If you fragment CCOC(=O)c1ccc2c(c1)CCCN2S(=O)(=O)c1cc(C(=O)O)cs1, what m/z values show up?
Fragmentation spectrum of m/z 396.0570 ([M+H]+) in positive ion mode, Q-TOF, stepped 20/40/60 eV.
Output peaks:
Mz:132.082; RelativeIntensity:104
Mz:160.077; RelativeIntensity:319
Mz:160.081; RelativeIntensity:54
Mz:176.077; RelativeIntensity:56
Mz:177.080; RelativeIntensity:104
Mz:177.084; RelativeIntensity:69
Mz:205.110; RelativeIntensity:999
Mz:221.104; RelativeIntensity:54
